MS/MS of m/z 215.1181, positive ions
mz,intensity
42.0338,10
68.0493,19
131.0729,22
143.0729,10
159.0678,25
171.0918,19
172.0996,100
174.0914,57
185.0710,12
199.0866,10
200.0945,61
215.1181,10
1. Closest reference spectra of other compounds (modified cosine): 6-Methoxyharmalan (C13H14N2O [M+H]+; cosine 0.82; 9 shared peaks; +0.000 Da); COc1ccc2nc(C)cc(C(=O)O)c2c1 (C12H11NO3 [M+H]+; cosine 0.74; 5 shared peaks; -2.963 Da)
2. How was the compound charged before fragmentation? [M+H]+
3. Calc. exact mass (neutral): 214.1106
4. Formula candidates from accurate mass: C5H16ClFN6 (-0.4 ppm), C13H14N2O (+1.0 ppm), C10H15FN2O2 (-4.4 ppm)
5. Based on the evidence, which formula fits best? C13H14N2O
6. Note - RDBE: 8
7. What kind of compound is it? Alkaloids and derivatives / Harmala alkaloids
8. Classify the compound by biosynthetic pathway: Alkaloids; Tryptophan alkaloids
9. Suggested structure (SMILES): COc1ccc2c3c([nH]c2c1)C(C)=NCC3
10. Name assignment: harmaline
11. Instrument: Orbitrap ID-X
12. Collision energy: 60% (normalized)
